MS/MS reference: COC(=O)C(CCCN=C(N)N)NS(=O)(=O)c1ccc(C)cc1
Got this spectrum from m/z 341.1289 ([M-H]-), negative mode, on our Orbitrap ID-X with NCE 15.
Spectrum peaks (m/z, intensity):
over 30%: 155.0172	267.0802	341.1277 | 5 to 30%: 299.1062 | up to 5%: 309.1019
